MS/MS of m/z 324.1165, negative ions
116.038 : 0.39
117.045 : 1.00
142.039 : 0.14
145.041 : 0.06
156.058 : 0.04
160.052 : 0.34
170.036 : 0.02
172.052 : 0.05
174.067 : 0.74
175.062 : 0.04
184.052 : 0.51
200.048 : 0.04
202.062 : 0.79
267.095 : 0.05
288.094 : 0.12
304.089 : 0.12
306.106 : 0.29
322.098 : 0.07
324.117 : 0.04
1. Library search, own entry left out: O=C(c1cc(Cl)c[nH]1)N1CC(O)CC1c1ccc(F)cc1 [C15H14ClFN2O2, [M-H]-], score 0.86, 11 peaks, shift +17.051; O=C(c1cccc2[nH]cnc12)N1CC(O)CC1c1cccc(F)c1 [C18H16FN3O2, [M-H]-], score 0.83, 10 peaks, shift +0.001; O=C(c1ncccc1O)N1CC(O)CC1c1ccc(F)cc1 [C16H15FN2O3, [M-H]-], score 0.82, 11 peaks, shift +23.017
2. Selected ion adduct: [M-H]-
3. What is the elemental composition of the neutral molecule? C18H16FN3O2
4. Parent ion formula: C18H15FN3O2-
5. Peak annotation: 202.062 C10H8N3O2-; 184.052 C10H6N3O-; 174.067 C9H8N3O-; 117.045 C7H5N2-; 116.038 C7H4N2-
6. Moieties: amide; alcohol; benzene ring; pyrrolidine; imidazole; aryl fluoride
7. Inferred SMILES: c1cc(F)ccc1C1CC(O)CN1C(=O)c1cccc2[nH]cnc12
8. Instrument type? Bruker timsTOF Pro 2
9. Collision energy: 40 eV
10. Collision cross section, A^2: 180.9
